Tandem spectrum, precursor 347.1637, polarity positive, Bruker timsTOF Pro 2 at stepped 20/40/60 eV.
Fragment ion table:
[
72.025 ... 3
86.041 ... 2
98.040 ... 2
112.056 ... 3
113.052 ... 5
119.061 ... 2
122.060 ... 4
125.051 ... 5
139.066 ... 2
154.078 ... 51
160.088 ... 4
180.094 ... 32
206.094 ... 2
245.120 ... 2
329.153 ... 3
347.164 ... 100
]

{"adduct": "[M+H]+", "candidate_formulas": "C11H22F4N6S (+0.4 ppm), C14H28ClFO6 (+1.7 ppm), C16H19FN6O2 (+3.1 ppm), C10H24ClFN6O4 (+9.4 ppm), C10H24F2N6O3S (-9.9 ppm); 65 CHNOPSFCl formulas within 10 ppm", "formula": "C16H19FN6O2", "smiles": "Cc1noc(C2CC(=O)N(C3CN(c4nc(C)nc(C)c4F)C3)C2)n1", "name": "1-[1-(5-fluoro-2,6-dimethylpyrimidin-4-yl)azetidin-3-yl]-4-(3-methyl-1,2,4-oxadiazol-5-yl)pyrrolidin-2-one"}
